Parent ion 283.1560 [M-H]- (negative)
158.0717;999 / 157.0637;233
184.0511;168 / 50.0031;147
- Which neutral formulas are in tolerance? C8H24N6O3S (+0.8 ppm), C16H20N4O (-1.5 ppm), C8H22ClFN8 (-2.5 ppm), C9H17FN10 (+3.9 ppm); 9 CHNOPSFCl formulas within 5 ppm
- What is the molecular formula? C16H20N4O
- Major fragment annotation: 184.0511 C10H6N3O-; 158.0717 C9H8N3-; 157.0637 C9H7N3-; 50.0031 C3N-
- What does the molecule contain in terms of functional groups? amide, secondary amine, benzene ring, pyrrolidine, pyrazole
- What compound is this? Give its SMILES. O=C(CCC1CCNC1)Nc1ccc(-n2cccn2)cc1
- MS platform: Orbitrap ID-X
- Which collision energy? 60% (normalized)
